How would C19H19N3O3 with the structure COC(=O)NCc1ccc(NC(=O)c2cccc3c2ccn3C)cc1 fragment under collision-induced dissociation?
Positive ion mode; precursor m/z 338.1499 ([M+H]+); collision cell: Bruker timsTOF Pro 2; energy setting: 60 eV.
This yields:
130.0656 <1.00> 158.0606 <0.26> 103.0546 <0.22> 77.0388 <0.09> 117.0576 <0.08> 128.0501 <0.08> 132.0815 <0.04> 91.0548 <0.02>
